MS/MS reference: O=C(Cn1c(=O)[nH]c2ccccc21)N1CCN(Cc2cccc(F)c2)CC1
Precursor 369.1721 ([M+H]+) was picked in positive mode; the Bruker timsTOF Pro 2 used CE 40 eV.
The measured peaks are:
**over 30%** 147.0556, 195.1295
**5 to 30%** 109.0451, 119.0606, 255.0933
**up to 5%** 85.0766
